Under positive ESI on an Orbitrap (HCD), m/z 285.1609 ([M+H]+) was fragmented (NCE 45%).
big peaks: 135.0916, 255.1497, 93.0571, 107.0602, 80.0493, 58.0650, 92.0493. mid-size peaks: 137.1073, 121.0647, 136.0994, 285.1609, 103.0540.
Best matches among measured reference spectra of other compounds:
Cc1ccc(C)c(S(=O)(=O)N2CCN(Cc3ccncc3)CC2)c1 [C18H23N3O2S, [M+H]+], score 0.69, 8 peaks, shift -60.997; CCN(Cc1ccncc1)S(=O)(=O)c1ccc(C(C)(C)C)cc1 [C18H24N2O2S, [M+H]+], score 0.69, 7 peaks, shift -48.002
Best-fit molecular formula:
C17H20N2O2
Which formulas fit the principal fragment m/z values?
255.1497 C16H19N2O+, 137.1073 C8H13N2+, 135.0916 C8H11N2+, 107.0602 C6H7N2+, 93.0571 C6H7N+, 92.0493 C6H6N+, 80.0493 C5H6N+, 58.0650 C3H8N+
Can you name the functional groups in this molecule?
amide; alcohol; benzene ring; pyridine
Structure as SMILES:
CCN(Cc1ccncc1)C(=O)C(CO)c1ccccc1
Title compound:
tropicamide
